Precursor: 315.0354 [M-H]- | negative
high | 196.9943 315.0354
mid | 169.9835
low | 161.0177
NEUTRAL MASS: 316.0437
FORMULA: C16H13ClN2OS
PRECURSOR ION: C16H12ClN2OS-
FRAGMENTS: 196.9943 C8H6ClN2S-; 169.9835 C7H5ClNS-
SMILES: Cc1cc2sc(NC(=O)Cc3ccccc3)nc2cc1Cl
INSTRUMENT: Orbitrap ID-X
COLLISION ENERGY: merged NCE 20/30/60
